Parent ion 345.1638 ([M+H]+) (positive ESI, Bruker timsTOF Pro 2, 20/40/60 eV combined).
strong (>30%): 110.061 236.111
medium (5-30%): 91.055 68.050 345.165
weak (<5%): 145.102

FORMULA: C19H24N2O2S
SMILES: Cc1noc(C)c1CSCC(=O)NCC1(c2ccccc2)CCC1
